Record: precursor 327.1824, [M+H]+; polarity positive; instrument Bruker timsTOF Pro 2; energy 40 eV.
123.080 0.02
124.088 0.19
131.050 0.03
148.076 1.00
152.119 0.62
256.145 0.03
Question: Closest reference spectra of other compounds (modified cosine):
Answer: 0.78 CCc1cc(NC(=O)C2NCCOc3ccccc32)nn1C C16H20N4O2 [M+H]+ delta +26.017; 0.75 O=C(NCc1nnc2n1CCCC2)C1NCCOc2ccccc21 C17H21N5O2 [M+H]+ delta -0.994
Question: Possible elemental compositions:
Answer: C15H23FN4O3 (-0.9 ppm), C18H22N4O2 (+2.6 ppm), C17H27ClN2O2 (-3.0 ppm), C14H30O6S (-3.6 ppm), C15H26N4O2S (-7.7 ppm); 33 CHNOPSFCl formulas within 10 ppm
Question: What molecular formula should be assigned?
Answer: C18H22N4O2
Question: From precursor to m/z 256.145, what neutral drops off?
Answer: C3H5NO
Question: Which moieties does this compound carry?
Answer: amide; secondary amine; benzene ring; pyrazole
Question: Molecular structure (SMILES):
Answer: c1c(NC(=O)C2NCCOc3ccccc32)nn(CC)c1C1CC1
